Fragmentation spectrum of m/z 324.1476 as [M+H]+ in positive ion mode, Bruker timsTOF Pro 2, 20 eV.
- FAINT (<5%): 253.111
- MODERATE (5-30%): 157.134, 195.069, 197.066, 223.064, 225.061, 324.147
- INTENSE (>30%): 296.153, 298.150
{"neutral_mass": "323.1401", "precursor_ion": "C16H23ClN3O2+", "fragments": "296.153 C15H23ClN3O+; 223.064 C11H12ClN2O+; 195.069 C10H12ClN2+; 157.134 C8H17N2O+", "formula": "C16H22ClN3O2", "rdbe": "7", "smiles": "CC(C)CNC(=O)CN1CCNC(=O)C1c1ccccc1Cl", "name": "2-[2-(2-chlorophenyl)-3-oxopiperazin-1-yl]-N-(2-methylpropyl)acetamide"}
